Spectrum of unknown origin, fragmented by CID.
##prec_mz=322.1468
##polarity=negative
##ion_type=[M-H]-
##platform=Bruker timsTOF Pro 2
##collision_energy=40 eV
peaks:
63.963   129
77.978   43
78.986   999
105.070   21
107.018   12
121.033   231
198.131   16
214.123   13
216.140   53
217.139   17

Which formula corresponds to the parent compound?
C17H25NO3S
What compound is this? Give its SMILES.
Cc1cccc(C2(NC(=O)CS(=O)(=O)C(C)C)CCCC2)c1
